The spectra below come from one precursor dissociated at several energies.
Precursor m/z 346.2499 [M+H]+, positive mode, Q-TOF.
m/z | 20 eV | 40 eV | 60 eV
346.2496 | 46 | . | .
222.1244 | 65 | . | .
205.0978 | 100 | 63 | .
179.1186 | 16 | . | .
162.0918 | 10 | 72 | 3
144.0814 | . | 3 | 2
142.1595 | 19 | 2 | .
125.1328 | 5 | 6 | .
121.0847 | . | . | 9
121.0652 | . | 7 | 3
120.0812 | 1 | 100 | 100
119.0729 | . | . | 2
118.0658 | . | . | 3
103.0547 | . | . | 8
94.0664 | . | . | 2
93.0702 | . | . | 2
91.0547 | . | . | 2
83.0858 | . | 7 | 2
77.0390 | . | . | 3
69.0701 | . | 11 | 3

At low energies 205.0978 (C11H13N2O2+) dominates the spectrum; 120.0812 (C8H10N+) does so at high energies.
Fragments: 222.1244 C11H16N3O2+; 205.0978 C11H13N2O2+; 179.1186 C10H15N2O+; 162.0918 C10H12NO+; 142.1595 C9H20N+; 120.0812 C8H10N+; 69.0701 C5H9+
Formula: C20H31N3O2
Smiles: CC(=O)Nc1ccc(CCNC(=O)NC2CCC(C)(C)CC2C)cc1
